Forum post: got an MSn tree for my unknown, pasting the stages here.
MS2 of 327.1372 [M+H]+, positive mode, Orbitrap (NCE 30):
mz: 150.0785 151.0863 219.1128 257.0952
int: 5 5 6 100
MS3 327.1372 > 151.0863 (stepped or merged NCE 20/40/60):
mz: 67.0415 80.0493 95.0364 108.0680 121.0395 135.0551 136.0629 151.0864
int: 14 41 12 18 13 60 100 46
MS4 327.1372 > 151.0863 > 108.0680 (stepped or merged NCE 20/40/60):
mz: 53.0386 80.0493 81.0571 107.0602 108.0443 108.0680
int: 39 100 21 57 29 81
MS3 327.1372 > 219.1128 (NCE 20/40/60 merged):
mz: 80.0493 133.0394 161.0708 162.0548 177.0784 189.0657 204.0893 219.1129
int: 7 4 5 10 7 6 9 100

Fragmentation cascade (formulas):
C15H23N2O4S+ -(C7H12O3S)-> C8H11N2O+ -(C2H3O)-> C6H8N2+
C15H23N2O4S+ -(C3H8O2S)-> C12H15N2O2+
FORMULA: C15H22N2O4S
SMILES: CC(C)S(=O)(=O)Nc1ccc2c(c1)OCC(C)(C)C(=O)N2C
